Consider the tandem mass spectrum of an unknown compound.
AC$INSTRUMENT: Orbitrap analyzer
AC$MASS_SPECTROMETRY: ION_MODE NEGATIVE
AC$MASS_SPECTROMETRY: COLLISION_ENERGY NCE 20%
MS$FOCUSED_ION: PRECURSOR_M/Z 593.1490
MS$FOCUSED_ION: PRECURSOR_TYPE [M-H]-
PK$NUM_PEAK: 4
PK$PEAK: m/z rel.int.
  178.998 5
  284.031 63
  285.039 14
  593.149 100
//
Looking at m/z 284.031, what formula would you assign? C15H8O6-. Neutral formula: C27H30O15. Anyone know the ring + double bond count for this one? 13. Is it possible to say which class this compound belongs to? Phenylpropanoids and polyketides > Flavonoids > Flavonoid glycosides. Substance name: kaempferol-7-O-hexosyl(1-2)deoxyhexoside. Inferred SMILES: CC1OC(OC2C(Oc3cc(O)c4c(=O)c(O)c(-c5ccc(O)cc5)oc4c3)OC(CO)C(O)C2O)C(O)C(O)C1O. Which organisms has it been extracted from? Camellia sinensis.
